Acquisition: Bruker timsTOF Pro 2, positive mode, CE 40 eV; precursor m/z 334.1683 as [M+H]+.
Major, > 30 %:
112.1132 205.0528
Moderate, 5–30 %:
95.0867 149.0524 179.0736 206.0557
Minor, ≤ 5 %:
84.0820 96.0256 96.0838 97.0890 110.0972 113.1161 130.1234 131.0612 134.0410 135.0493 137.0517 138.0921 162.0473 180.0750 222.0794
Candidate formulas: C16H20FN5O2 (+2.8 ppm), C17H29Cl2NO (-4.8 ppm), C12H26ClF2N3O3 (-6.2 ppm); 36 CHNOPSFCl formulas within 10 ppm
Molecular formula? C16H20FN5O2
Exercise: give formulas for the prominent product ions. 205.0528 C9H6FN4O+, 179.0736 C8H8FN4+, 112.1132 C7H14N+, 95.0867 C7H11+, 84.0820 C5H10N+
Identify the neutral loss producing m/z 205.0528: C7H15NO
Putative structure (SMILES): n1(-c2ncccc2F)ccc(NC(=O)N2CCCC2C(C)(C)O)n1
